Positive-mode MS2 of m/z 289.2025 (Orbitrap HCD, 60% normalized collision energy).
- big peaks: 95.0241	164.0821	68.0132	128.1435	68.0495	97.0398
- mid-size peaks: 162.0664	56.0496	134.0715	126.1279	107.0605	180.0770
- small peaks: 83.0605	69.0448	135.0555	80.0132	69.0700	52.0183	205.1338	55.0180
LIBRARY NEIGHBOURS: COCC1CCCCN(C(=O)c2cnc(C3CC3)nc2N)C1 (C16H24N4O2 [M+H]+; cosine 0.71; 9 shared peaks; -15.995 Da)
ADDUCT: [M+H]+
NEUTRAL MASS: 288.1950
FORMULA: C16H24N4O
RDBE: 7
SMILES: CCC1(C)CCN(C(=O)c2cnc(C3CC3)nc2N)CC1
